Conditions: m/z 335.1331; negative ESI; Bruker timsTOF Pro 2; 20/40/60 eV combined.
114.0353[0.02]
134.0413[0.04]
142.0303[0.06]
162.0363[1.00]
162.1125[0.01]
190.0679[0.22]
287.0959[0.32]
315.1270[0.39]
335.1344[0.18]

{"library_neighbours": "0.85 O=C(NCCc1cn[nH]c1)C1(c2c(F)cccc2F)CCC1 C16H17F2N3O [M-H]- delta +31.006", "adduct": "[M-H]-", "candidate_formulas": "C16H18F2N4O2 (+1.8 ppm), C10H20F4N4O4 (-5.0 ppm), C16H27ClFO2P (-5.2 ppm), C10H23ClF2N4O4 (+8.3 ppm), C12H14F2N10 (+9.8 ppm); 56 CHNOPSFCl formulas within 10 ppm", "formula": "C16H18F2N4O2", "precursor_ion": "C16H17F2N4O2-", "smiles": "O=C(NCCCc1nc(=O)[nH][nH]1)C1(c2ccc(F)cc2F)CCC1"}
